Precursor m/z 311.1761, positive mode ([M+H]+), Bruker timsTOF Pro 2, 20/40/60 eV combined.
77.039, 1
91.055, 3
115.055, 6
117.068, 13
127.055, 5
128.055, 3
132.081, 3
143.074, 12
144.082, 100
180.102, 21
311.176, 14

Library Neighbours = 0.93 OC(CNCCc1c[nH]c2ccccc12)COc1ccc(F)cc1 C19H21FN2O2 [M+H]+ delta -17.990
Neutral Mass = 310.1681
Formula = C19H22N2O2
Fragments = 180.102 C10H14NO2+, 144.082 C10H10N+, 143.074 C10H9N+
Smiles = OC(CNCCc1c[nH]c2ccccc12)COc1ccccc1
Name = 1-{[2-(1H-indol-3-yl)ethyl]amino}-3-phenoxypropan-2-ol
